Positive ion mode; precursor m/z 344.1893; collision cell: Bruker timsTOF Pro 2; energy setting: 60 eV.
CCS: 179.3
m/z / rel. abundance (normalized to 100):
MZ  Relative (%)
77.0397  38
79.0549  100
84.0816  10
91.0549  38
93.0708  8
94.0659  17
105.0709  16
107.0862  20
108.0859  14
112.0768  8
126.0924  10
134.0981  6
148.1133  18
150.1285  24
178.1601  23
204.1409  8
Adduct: [M+H]+
Formula: C17H29NO4S
Smiles: CC(C)S(=O)(=O)CC(=O)N1CC(C)(C)OC2(CC3CCC2C3)C1
